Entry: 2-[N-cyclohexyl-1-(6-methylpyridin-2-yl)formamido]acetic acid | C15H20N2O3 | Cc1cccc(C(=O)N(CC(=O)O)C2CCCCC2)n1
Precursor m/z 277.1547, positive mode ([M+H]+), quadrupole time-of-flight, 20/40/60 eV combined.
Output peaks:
**abundant (>30%)** 92.050 / 195.077 / 149.071
**less abundant (5-30%)** 120.045 / 138.055 / 277.154 / 65.039
**low abundance (<5%)** 83.085 / 177.066
